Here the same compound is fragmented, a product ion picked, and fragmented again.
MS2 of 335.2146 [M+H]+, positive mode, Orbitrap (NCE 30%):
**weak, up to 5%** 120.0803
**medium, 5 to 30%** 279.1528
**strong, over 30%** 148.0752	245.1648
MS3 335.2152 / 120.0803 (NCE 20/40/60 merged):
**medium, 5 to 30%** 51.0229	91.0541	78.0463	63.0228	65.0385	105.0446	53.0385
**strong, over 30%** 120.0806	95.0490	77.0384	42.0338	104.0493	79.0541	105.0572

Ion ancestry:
C19H31N2OS+, minus C11H21NOS gives C8H10N+
formula	C19H30N2OS
smiles	c1(N(C)C)cccc(C(=O)N2CCCCC2CSC(C)(C)C)c1
